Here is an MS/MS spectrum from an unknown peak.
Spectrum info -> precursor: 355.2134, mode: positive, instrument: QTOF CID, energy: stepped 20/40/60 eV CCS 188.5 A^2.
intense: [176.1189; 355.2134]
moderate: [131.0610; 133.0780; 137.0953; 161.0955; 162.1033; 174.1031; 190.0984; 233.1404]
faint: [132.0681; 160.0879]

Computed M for [M+H]+: 355.2134 - 1.0073 = 354.2061
Entry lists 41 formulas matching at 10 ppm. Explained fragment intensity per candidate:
C13H26N10S -0.4 ppm, 100%
C20H26N4O2 +1.5 ppm, 100%
C15H27ClN8 +4.0 ppm, 100%
C18H25F3N4 +8.4 ppm, 100%
C16H22N10 +9.1 ppm, 100%
C20H26N4O2 and C16H22N10 tie on the fragments. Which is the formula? C20H26N4O2 (+1.5 ppm, RDBE 10).
Annotated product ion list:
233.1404 C12H17N4O+, loss of C8H10O
176.1189 C10H14N3+, loss of C10H13NO2
174.1031 C10H12N3+, loss of C10H15NO2
162.1033 C9H12N3+, loss of C11H15NO2
137.0953 C9H13O+, loss of C11H14N4O
133.0780 C8H9N2+, loss of C12H18N2O2
131.0610 C8H7N2+, loss of C12H20N2O2
Cleaved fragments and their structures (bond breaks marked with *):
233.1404 *CC(=O)N1CCCC1c1ccc(N(C)C)nn1
176.1189 *CCCC(*)c1ccc(N(C)C)nn1
174.1031 *CCCC(*)c1ccc(N(C)C)nn1
162.1033 *CCC(*)c1ccc(N(C)C)nn1
Compound: Cc1cccc(C)c1OCC(=O)N1CCCC1c1ccc(N(C)C)nn1; Formula: C20H26N4O2
